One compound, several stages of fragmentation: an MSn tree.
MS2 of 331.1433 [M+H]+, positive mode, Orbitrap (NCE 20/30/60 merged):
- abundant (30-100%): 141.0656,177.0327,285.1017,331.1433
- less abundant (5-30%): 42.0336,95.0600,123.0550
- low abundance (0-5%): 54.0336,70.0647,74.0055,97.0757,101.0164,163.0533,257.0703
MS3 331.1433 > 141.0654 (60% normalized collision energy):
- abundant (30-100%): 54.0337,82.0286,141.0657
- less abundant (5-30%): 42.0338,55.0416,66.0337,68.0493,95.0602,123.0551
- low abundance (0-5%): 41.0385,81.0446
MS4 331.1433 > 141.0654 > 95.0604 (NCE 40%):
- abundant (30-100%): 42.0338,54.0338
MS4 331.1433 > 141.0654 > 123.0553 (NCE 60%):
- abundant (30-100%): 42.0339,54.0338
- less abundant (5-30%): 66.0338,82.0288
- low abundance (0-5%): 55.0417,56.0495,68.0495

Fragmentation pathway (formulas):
C13H23N4O4S+ -(C7H14N2O2S)-> C6H9N2O2+ -(CH2O2)-> C5H7N2+
C13H23N4O4S+ -(C7H14N2O2S)-> C6H9N2O2+ -(H2O)-> C6H7N2O+
Neutral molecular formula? C13H22N4O4S
Canonical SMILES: CCOC(=O)N1CCCN(S(=O)(=O)c2cn(C)c(C)n2)CC1
